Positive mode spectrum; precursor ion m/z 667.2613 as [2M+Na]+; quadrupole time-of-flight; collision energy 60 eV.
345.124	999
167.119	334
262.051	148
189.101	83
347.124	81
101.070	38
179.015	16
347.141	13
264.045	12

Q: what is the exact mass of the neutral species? 322.1351. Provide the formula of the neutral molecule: C16H22N2O3S. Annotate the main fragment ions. 345.124 C16H22N2NaO3S+, 262.051 C11H13NNaO3S+, 189.101 C9H14N2NaO+, 167.119 C9H15N2O+, 101.070 C4H9N2O+. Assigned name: 3-(cyclopent-3-en-1-yl)-1-[1-(4-methylbenzenesulfonyl)propan-2-yl]urea. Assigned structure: Cc1ccc(S(=O)(=O)CC(C)NC(=O)NC2CC=CC2)cc1.
